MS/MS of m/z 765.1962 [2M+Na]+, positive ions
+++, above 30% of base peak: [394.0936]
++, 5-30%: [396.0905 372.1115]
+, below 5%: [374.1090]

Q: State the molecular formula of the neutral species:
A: C19H18ClN3O3
Q: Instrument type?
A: Bruker timsTOF Pro 2
Q: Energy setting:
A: 20 eV
Q: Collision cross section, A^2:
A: 249.6
